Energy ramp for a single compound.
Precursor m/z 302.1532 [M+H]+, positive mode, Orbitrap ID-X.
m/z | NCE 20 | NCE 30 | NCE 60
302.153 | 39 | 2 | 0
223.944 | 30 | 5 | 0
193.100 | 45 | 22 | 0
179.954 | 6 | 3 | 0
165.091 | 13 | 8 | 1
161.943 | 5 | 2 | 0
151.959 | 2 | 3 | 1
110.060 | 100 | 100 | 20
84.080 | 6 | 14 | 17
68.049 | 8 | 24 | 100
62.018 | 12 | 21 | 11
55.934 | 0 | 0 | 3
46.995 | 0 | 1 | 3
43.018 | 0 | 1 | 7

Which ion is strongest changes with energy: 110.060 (C6H8NO+) at the low end, 68.049 (C4H6N+) at the high end.
What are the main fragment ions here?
193.100 C7H17N2O2S+, 110.060 C6H8NO+, 84.080 C5H10N+, 68.049 C4H6N+
Which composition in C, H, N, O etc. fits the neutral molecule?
C13H23N3O3S
Compound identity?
N-{1-[(3,5-dimethyl-1,2-oxazol-4-yl)methyl]piperidin-3-yl}-N-methylmethanesulfonamide
Q: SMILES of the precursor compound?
Cc1noc(C)c1CN1CCCC(N(C)S(C)(=O)=O)C1
